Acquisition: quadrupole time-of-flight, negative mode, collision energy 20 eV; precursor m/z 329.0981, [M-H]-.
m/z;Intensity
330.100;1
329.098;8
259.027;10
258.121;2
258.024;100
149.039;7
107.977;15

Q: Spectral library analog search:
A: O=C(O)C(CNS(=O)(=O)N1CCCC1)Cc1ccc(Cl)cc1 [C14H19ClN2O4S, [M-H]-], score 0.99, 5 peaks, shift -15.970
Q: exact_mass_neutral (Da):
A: 330.1050
Q: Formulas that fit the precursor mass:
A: C14H19FN2O4S (+1.3 ppm), C11H20F2N2O5S (-2.2 ppm), C17H15F5O (+3.2 ppm), C16H17F3O4 (-7.6 ppm); 72 CHNOPSFCl formulas within 10 ppm
Q: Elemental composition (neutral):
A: C14H19FN2O4S
Q: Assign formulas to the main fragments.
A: 258.024 C10H9FNO4S-; 149.039 C4H9N2O2S-
Q: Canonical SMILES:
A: O=C(O)C(CNS(=O)(=O)N1CCCC1)Cc1cccc(F)c1
